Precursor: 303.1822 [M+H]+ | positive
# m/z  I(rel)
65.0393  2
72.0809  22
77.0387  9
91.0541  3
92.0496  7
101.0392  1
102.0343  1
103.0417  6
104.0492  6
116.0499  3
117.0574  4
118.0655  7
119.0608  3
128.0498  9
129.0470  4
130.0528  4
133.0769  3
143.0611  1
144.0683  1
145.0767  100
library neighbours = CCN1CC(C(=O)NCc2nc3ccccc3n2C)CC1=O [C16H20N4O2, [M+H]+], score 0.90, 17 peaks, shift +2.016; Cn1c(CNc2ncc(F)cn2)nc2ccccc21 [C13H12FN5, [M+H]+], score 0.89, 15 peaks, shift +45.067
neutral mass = 302.1743
candidate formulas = C16H22N4O2 (+2.1 ppm), C13H26ClF3N2 (+4.2 ppm), C9H19FN10O (+7.2 ppm); 16 CHNOPSFCl formulas within 10 ppm
formula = C16H22N4O2
precursor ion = C16H23N4O2+
fragments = 145.0767 C9H9N2+; 128.0498 C9H6N+; 72.0809 C4H10N+
diagnostic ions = 77.0387 = phenyl, 72.0809 = valine immonium
smiles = CC(=O)NC(C(=O)NCc1nc2ccccc2n1C)C(C)C
instrument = Bruker timsTOF Pro 2
collision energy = 60 eV
ccs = 170.4
